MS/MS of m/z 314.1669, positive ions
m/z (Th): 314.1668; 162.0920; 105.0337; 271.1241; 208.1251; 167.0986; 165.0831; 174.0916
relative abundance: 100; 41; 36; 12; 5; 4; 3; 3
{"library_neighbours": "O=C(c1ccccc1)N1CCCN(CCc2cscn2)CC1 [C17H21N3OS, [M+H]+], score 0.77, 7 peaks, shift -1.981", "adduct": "[M+H]+", "candidate_formulas": "C18H20FN3O (+1.9 ppm), C13H23N5O2S (+7.6 ppm), C12H25ClFN3O3 (+8.9 ppm); 27 CHNOPSFCl formulas within 10 ppm", "formula": "C18H20FN3O", "fragments": "271.1241 C16H16FN2O+; 208.1251 C11H15FN3+; 167.0986 C9H12FN2+; 162.0920 C10H12NO+; 105.0337 C7H5O+", "smiles": "O=C(c1ccccc1)N1CCCN(Cc2ccncc2F)CC1", "instrument": "Bruker timsTOF Pro 2", "collision_energy": "20 eV", "ccs": "170.3"}
